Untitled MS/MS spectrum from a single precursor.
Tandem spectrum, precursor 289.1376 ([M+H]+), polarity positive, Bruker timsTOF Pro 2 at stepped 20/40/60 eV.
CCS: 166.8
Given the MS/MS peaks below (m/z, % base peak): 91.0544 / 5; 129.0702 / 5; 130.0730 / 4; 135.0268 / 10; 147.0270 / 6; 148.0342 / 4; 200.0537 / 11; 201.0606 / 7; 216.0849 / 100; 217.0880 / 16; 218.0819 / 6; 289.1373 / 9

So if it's [M+H]+, the molecule itself is 289.1376 - 1.0073 = 288.1303 Da.
10 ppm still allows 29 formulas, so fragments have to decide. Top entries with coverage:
C16H20N2OS +2.4 ppm, 85%
C9H17FN8S +7.7 ppm, 85%
C7H19F2N6O2P +9.7 ppm, 79%
Spectrum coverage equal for C16H20N2OS and C9H17FN8S. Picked C16H20N2OS, +2.4 ppm, RDBE 8.
My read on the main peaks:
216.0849 C13H14NS+, loss of C3H7NO
201.0606 C12H11NS+, loss of C4H10NO
200.0537 C12H10NS+, loss of C4H11NO
Annotation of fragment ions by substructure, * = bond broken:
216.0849 *CCc1nc(-c2ccccc2)c(CC)s1
201.0606 *Cc1nc(-c2ccccc2)c(CC)s1
200.0537 *Cc1nc(-c2ccccc2)c(CC)s1
Confirmed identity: N-[2-(5-ethyl-4-phenyl-1,3-thiazol-2-yl)ethyl]-N-methylacetamide, C16H20N2OS, CCc1sc(CCN(C)C(C)=O)nc1-c1ccccc1
